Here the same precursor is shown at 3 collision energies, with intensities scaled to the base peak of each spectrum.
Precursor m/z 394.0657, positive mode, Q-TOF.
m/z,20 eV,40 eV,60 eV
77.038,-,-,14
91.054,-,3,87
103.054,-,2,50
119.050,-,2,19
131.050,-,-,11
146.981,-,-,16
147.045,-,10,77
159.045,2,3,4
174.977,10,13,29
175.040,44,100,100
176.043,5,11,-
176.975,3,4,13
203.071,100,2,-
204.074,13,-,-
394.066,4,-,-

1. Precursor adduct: [M+H]+
2. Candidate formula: C19H14ClF2NO4
3. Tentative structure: CCOC(=O)c1oc2ccccc2c1CNC(=O)c1cc(F)c(F)cc1Cl
